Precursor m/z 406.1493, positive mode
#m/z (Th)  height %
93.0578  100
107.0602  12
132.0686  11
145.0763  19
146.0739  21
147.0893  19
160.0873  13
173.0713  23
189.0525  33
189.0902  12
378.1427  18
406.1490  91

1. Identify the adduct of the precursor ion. [M+H]+
2. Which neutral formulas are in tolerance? C14H24FN7O2S2 (+0.8 ppm), C16H34Cl2NO2PS (-1.2 ppm), C19H18F3N5O2 (+1.9 ppm); 134 CHNOPSFCl formulas within 10 ppm
3. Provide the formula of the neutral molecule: C19H18F3N5O2
4. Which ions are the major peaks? 189.0525 C9H8F3O+
5. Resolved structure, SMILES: Cc1c(C(=O)NCc2cccc(OCC(F)(F)F)c2)nnn1Cc1ccncc1
6. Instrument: Bruker timsTOF Pro 2
7. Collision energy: 20/40/60 eV combined
8. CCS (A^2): 194.3
